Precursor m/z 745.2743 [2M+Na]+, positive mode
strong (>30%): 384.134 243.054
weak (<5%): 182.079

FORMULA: C18H20FN3O4
GROUPS: carboxylic acid, amide, benzene ring, pyrazole, aryl fluoride
SMILES: O=C(O)CN(C(=O)Cc1ccn(-c2ccc(F)cc2)n1)C1CCOCC1
INSTRUMENT: Bruker timsTOF Pro 2
COLLISION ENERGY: 60 eV
CCS: 251.3
